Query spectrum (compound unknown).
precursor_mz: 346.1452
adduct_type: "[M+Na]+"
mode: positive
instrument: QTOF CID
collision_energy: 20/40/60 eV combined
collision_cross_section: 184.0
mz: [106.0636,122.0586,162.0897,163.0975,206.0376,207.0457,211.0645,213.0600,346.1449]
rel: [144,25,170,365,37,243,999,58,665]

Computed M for [M+Na]+: 346.1452 - 22.9892 = 323.1560
Mass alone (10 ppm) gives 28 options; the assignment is C17H25NO3S, error +1.4 ppm, RDBE 6.
Explaining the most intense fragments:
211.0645 C8H14NNaO2S+, loss of C9H11O
207.0457 C9H12NaO2S+, loss of C8H13NO
163.0975 C8H14NNaO+, loss of C9H11O2S
162.0897 C8H13NNaO+, loss of C9H12O2S
106.0636 C5H9NNa+, loss of C12H16O3S
Substructure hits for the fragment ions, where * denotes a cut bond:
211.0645 *S(=O)C(C)C(=O)NC1CCCC1
207.0457 *S(=O)Cc1cc(C)ccc1OC
163.0975 *C(C)C(=O)NC1CCCC1
162.0897 *C(C)C(=O)NC1CCCC1
These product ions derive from COc1ccc(C)cc1CS(=O)C(C)C(=O)NC1CCCC1, molecular formula C17H25NO3S.
